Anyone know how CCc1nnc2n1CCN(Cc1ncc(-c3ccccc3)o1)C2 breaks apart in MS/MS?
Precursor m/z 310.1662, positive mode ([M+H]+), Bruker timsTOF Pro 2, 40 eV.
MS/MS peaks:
mz <- c(77.040, 103.055, 105.034, 124.075, 124.087, 125.095, 135.092, 137.084, 137.108, 151.098, 152.106, 158.060, 165.114, 200.095)
relInt <- c(3, 100, 3, 2, 9, 3, 2, 13, 7, 20, 34, 28, 6, 2)
